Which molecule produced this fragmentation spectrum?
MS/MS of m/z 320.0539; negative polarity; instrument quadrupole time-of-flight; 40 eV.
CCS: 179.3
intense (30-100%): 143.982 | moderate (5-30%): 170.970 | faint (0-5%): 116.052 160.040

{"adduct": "[M-H]-", "neutral_mass": "321.0606", "precursor_ion": "C14H14N3O2S2-", "fragments": "170.970 C5H3N2OS2-; 160.040 C9H6NO2-; 143.982 C4H4N2S2-", "formula": "C14H15N3O2S2", "rdbe": "9", "groups": "amide, thioether, benzene ring, thiazole", "name": "N-[4-methyl-5-(methylsulfanyl)-1,3-thiazol-2-yl]-2-(phenylformamido)acetamide", "smiles": "CSc1sc(NC(=O)CNC(=O)c2ccccc2)nc1C"}
